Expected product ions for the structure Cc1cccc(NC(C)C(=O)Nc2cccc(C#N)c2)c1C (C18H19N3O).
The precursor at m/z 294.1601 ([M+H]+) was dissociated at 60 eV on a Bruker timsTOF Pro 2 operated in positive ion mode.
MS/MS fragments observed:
77.0388 58 C6H5+
79.0545 55 C6H7+
91.0544 48 C7H7+
103.0542 37 C8H7+
105.0702 73 C8H9+
106.0654 100 C7H8N+
116.0623 9 C9H8+
117.0585 9 C8H7N+
118.0654 73 C8H8N+
119.0850 7 C9H11+
120.0811 39 C8H10N+
121.0881 33 C8H11N+
132.0810 76 C9H10N+
133.0884 70 C9H11N+
146.0975 4 C10H12N+
148.1124 77 C10H14N+
Ion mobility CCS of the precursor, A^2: 179.4
